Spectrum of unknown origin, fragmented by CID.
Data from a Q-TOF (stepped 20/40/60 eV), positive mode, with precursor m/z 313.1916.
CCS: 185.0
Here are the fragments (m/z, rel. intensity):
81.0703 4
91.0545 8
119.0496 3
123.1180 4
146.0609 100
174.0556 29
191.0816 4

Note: [M+H-H2O]+ assumed; M = 313.1916 + 17.0033 = 330.1949 Da.
Candidates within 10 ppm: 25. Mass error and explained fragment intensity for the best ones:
C19H26N2O3 +1.7 ppm, 100%
C14H27ClN6O +4.2 ppm, 100%
C13H27N6O2P +4.8 ppm, 100%
C12H23FN8O2 +6.3 ppm, 81%
Fragment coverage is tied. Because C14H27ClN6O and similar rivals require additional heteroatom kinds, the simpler C19H26N2O3 is chosen (+1.7 ppm; RDBE 8).
Fragment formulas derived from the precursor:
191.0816 C10H11N2O2+, loss of C9H14
174.0556 C10H8NO2+, loss of C9H17N
146.0609 C9H8NO+, loss of C10H17NO
91.0545 C7H7+, loss of C12H18N2O2; benzyl/tropylium
81.0703 C6H9+, loss of C13H16N2O2
Spectrum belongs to N-(2-cyclohexyl-2-hydroxypropyl)-2-(1-oxo-2,3-dihydro-1H-isoindol-2-yl)acetamide (C19H26N2O3); structure given as CC(O)(CNC(=O)CN1Cc2ccccc2C1=O)C1CCCCC1.
